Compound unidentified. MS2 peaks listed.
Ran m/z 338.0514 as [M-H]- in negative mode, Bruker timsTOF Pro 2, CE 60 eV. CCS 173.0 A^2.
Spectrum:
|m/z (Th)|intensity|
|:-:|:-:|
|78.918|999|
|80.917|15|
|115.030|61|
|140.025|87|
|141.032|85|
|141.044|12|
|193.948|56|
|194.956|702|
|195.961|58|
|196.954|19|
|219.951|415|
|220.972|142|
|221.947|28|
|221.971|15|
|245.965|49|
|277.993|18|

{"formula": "C14H18BrN3O2", "smiles": "CCCC(C)(CO)NC(=O)c1c[nH]c2ncc(Br)cc12", "name": "5-bromo-N-(1-hydroxy-2-methylpentan-2-yl)-1H-pyrrolo[2,3-b]pyridine-3-carboxamide"}
